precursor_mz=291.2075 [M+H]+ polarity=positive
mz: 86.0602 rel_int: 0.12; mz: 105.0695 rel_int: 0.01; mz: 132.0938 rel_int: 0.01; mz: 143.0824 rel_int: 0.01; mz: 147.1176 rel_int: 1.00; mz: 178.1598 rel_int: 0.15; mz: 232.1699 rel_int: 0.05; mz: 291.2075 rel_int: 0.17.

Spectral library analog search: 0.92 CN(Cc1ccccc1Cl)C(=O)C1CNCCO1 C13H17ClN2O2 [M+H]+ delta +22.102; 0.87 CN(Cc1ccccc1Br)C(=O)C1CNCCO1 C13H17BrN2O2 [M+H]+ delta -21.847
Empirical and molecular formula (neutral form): C17H26N2O2
What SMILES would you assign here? CN(Cc1ccc(C(C)(C)C)cc1)C(=O)C1COCCN1
Which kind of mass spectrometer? Bruker timsTOF Pro 2
Energy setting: 20 eV
Collision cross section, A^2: 175.6
